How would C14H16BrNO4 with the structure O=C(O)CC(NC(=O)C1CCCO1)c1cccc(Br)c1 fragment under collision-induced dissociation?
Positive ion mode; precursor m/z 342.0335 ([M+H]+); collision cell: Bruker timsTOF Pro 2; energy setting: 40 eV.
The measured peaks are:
strong (>30%): 184.960 183.976 [C7H7BrN+] 71.050 [C4H7O+] 208.960 [C9H6BrO+] 156.965 [C6H6Br+] 180.966 [C8H6Br+]
medium (5-30%): 102.047 [C8H6+] 77.039 [C6H5+] 116.071 [C5H10NO2+] 130.042 [C9H6O+]
Ion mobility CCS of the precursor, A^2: 170.4
